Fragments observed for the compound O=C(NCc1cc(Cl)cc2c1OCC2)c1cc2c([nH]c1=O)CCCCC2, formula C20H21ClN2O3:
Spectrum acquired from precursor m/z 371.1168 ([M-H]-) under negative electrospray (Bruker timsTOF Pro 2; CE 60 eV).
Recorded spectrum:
short [<5%]:
147.0684
medium [5-30%]:
108.0447 [C6H6NO-] 132.0450 [C8H6NO-] 144.0457 [C9H6NO-] 153.0099 155.0268 [C8H8ClO-] 158.0617 [C10H8NO-] 182.0378 [C9H9ClNO-] 187.0866 [C11H11N2O-]
tall [>30%]:
134.0605 [C8H8NO-] 160.0761 [C10H10NO-] 162.0919 [C10H12NO-]
CCS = 210.2
